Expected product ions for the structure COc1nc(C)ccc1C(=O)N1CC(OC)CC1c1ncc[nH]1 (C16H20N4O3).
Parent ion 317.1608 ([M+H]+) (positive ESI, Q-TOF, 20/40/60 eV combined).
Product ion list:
strong (>30%): 119.061 [C7H7N2+] 150.055 [C8H8NO2+]
medium (5-30%): 92.050 [C6H6N+] 120.051 223.108 [C11H15N2O3+] 317.161 [C16H21N4O3+]
weak (<5%): 78.034 [C5H4N+] 94.066 [C6H8N+] 133.077 [C8H9N2+] 167.082 [C8H11N2O2+]
